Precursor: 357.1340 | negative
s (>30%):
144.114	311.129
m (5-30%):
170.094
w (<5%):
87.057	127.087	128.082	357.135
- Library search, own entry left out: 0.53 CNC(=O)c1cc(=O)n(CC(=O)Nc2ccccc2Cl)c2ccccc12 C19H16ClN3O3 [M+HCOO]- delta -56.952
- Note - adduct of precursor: [M+HCOO]-
- Identify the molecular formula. C14H21ClN4O2
- Functional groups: amide; primary amine; urea; benzene ring; aryl chloride
- Compound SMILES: O=C(CNC(=O)NCc1ccc(Cl)cc1)NCC(C)(C)N
- MS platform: Bruker timsTOF Pro 2
- Which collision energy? 20/40/60 eV combined
- CCS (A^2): 184.8
